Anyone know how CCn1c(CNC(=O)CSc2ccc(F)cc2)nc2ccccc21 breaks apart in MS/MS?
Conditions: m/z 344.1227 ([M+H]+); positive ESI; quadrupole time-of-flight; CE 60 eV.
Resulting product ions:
159.0921 (1.00) "C10H11N2+"
131.0607 (0.61) "C8H7N2+"
119.0606 (0.44) "C7H7N2+"
132.0683 (0.43) "C8H8N2+"
91.0544 (0.32)
118.0653 (0.30)
157.0767 (0.25)
174.1030 (0.25) "C10H12N3+"
146.0716 (0.24) "C8H8N3+"
92.0497 (0.21)
104.0497 (0.17)
Ion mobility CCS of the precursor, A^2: 172.6
